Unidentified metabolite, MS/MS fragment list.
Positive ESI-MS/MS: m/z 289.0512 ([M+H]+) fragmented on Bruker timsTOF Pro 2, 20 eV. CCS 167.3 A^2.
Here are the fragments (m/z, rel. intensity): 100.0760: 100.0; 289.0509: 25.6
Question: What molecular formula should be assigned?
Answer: C12H14Cl2N2O2
Question: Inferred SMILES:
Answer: O=C(CN1CCOCC1)Nc1cc(Cl)ccc1Cl
